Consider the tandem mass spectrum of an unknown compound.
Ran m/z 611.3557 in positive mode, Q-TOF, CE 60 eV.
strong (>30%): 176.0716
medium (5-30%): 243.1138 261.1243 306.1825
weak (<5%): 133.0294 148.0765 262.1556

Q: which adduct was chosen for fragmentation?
[2M+H]+
Formula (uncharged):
C16H23N3O3
Suggested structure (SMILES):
CN(C)C(=O)c1cccc(C(=O)N2CC(O)C(N(C)C)C2)c1
